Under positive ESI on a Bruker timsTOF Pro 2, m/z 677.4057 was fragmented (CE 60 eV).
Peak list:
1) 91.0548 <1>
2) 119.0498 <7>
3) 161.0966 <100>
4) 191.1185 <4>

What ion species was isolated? [2M+H]+
Give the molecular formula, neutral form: C21H26N2O2
What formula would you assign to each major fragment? 191.1185 C11H15N2O+; 161.0966 C11H13O+; 119.0498 C8H7O+
functional_groups: amide, aniline nitrogen, benzene ring
Structure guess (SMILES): Cc1ccc(NCc2cccc3c2OC(C)(C)C3)cc1C(=O)N(C)C
What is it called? 5-{[(2,2-dimethyl-2,3-dihydro-1-benzofuran-7-yl)methyl]amino}-N,N,2-trimethylbenzamide
